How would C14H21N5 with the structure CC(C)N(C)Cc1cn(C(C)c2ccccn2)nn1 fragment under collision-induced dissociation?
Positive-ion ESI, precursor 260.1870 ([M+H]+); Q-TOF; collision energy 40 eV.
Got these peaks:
106.066 100
143.061 23
78.035 20
117.058 19
118.065 11
159.092 5
131.060 5
118.052 3
132.081 3
86.097 3
133.077 3
77.039 3
104.050 3
132.070 3
